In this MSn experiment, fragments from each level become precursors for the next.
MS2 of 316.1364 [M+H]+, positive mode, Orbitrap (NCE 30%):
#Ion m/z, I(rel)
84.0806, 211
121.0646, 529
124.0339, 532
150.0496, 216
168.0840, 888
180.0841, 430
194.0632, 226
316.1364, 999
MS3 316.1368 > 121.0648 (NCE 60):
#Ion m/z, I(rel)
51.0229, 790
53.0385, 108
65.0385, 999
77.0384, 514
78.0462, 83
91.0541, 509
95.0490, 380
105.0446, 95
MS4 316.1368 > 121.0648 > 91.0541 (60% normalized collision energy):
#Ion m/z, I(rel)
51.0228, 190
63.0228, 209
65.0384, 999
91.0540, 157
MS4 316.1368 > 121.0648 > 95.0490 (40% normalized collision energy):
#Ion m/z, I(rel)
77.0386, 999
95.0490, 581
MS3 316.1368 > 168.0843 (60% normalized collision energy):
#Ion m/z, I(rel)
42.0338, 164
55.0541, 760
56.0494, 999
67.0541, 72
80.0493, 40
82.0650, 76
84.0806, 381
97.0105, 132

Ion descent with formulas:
C18H22NO2S+ -(C10H13NOS)-> C8H9O+ -(CH2O)-> C7H7+
C18H22NO2S+ -(C10H13NOS)-> C8H9O+ -(C2H2)-> C6H7O+
C18H22NO2S+ -(C9H8O2)-> C9H14NS+
Top-ranked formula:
C18H21NO2S
Structure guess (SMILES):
Cc1ccccc1OCC(=O)N1CCC(c2ccsc2)CC1
